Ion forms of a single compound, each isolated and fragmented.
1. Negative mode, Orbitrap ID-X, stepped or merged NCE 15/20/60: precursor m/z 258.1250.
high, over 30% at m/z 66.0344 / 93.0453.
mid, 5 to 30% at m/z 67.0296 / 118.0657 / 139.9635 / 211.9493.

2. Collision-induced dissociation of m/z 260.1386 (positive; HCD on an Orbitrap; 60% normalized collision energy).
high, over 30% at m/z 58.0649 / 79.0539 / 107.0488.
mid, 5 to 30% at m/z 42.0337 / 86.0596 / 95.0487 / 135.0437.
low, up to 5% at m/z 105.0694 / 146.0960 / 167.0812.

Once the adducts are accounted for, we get 259.1323 from 258.1250 as [M-H]-, 259.1313 from 260.1386 as [M+H]+.
Q: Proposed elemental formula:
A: C14H17N3O2
Q: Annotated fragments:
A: from the [M+H]+ precursor, 135.0437 C8H7O2+; 107.0488 C7H7O+; 79.0539 C6H7+; 58.0649 C3H8N+; 42.0337 C2H4N+
Q: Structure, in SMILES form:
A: CN(CCn1cccn1)C(C(=O)O)c1ccccc1
